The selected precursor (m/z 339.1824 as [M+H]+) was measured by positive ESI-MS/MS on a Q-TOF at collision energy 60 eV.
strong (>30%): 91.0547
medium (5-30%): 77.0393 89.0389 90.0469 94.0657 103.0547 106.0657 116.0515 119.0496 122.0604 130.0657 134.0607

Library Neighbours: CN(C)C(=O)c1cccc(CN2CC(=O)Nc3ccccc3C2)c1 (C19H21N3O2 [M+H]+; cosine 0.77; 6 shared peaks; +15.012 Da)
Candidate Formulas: C19H22N4O2 (+2.5 ppm), C11H26N6O4S (+4.4 ppm), C11H27ClN8S (-4.9 ppm), C14H28FN2O4P (-5.8 ppm), C14H20F2N8 (-8.2 ppm); 38 CHNOPSFCl formulas within 10 ppm
Formula: C19H22N4O2
Fragments: 134.0607 C8H8NO+; 119.0496 C8H7O+; 106.0657 C7H8N+; 103.0547 C8H7+; 91.0547 C7H7+
Rdbe: 11
Groups: amide; lactam; benzene ring; imidazole
Smiles: O=C1CCC(NC(=O)c2cccc(Cn3ccnc3)c2)C(C2CC2)N1
